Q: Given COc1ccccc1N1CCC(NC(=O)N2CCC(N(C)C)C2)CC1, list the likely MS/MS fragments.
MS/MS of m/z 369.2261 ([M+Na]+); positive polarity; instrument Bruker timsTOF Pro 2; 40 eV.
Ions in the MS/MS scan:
strong (>30%): 114.0907 132.0699 229.1103
medium (5-30%): 67.0545 85.0645 172.0865 224.1072 229.1046 280.1842 304.1829
weak (<5%): 84.0794
CCS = 258.8
